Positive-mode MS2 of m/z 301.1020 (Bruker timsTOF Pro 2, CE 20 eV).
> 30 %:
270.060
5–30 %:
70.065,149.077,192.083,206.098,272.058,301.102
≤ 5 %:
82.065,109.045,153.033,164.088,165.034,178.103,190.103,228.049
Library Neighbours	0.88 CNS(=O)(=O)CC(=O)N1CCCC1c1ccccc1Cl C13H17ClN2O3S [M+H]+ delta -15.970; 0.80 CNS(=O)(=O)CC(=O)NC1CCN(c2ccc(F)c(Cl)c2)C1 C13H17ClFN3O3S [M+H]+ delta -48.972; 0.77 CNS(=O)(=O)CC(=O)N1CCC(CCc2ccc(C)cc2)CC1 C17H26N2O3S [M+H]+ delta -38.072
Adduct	[M+H]+
Neutral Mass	300.0944
Formula	C13H17FN2O3S
Diagnostic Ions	109.045 = fluorobenzyl, 70.065 = pyrrolinium (proline/pyrrolidine immonium)
Groups	amide; sulfonamide; benzene ring; pyrrolidine; aryl fluoride
Smiles	CNS(=O)(=O)CC(=O)N1CCCC1c1cccc(F)c1
